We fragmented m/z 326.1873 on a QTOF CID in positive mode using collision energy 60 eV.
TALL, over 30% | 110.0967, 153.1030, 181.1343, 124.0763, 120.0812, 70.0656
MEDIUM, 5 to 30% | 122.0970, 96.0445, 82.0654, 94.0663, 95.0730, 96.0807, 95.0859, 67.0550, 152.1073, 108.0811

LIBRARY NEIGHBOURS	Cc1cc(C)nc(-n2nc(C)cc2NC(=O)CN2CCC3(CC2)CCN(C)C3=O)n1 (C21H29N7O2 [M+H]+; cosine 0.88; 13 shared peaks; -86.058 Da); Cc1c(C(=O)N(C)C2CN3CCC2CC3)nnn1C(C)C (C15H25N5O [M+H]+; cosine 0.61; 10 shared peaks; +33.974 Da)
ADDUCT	[M+H]+
CANDIDATE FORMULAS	C12H23N9S (+1.0 ppm), C19H23N3O2 (+3.1 ppm), C15H29ClFNO3 (-6.1 ppm), C16H27N3O2S (-7.3 ppm), C12H20FN9O (+7.8 ppm); 27 CHNOPSFCl formulas within 10 ppm
FORMULA	C19H23N3O2
PRECURSOR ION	C19H24N3O2+
FRAGMENTS	181.1343 C10H17N2O+; 153.1030 C8H13N2O+; 124.0763 C7H10NO+; 122.0970 C8H12N+; 120.0812 C8H10N+; 110.0967 C7H12N+; 96.0445 C5H6NO+; 70.0656 C4H8N+
RDBE	10
SMILES	CN1CCC2(CCN(Cc3cc(-c4ccccc4)on3)CC2)C1=O
